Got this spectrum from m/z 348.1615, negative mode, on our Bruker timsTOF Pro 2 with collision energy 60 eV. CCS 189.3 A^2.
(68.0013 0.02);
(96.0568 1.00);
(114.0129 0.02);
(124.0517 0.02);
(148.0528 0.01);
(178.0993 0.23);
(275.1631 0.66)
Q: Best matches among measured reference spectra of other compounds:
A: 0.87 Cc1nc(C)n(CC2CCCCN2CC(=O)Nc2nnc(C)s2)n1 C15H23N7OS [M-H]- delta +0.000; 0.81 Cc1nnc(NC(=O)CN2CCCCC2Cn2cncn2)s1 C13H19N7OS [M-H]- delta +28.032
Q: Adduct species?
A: [M-H]-
Q: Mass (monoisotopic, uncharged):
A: 349.1685
Q: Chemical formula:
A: C15H23N7OS
Q: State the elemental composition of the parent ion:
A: C15H22N7OS-
Q: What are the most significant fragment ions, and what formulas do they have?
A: 178.0993 C9H12N3O-; 96.0568 C4H6N3-
Q: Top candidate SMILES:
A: Cc1nc(C)n(CC2CCCN(CC(=O)Nc3nnc(C)s3)C2)n1
